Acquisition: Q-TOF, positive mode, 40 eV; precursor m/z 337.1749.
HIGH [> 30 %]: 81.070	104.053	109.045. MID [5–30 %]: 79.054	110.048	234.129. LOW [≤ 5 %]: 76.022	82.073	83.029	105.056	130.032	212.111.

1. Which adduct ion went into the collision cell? [M+H]+
2. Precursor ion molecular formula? C18H26FN2OS+
3. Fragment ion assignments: 234.129 C14H17FNO+, 212.111 C11H18NOS+, 130.032 C5H8NOS+, 109.045 C7H6F+, 104.053 C4H10NS+, 81.070 C6H9+, 79.054 C6H7+, 76.022 C2H6NS+
4. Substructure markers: 109.045 = fluorobenzyl
5. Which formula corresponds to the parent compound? C18H25FN2OS
6. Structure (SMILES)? C1CC(NCc2cccc(F)c2)CCC1C(=O)N1CCSCC1
